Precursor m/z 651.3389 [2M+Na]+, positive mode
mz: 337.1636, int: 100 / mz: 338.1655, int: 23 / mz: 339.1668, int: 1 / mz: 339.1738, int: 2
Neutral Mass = 314.1743
Formula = C17H22N4O2
Rdbe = 9
Instrument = Bruker timsTOF Pro 2
Collision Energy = stepped 20/40/60 eV
Ccs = 242.7
